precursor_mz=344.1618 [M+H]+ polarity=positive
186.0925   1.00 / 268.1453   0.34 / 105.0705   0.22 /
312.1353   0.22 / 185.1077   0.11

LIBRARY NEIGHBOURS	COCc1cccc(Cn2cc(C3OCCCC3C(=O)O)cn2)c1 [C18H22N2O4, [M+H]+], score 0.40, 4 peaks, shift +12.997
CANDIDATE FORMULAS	C10H23ClFN7O3 (+3.0 ppm), C18H21N3O4 (+3.8 ppm), C16H23F2N3OS (+4.5 ppm), C14H27ClFNO5 (-4.8 ppm), C13H27F2N3OS2 (-5.4 ppm); 50 CHNOPSFCl formulas within 10 ppm
FORMULA	C18H21N3O4
SMILES	COCc1cccc(CN2C(=O)CC(C(=O)O)C2c2cnn(C)c2)c1
INSTRUMENT	Bruker timsTOF Pro 2
COLLISION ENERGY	20 eV
CCS	177.4
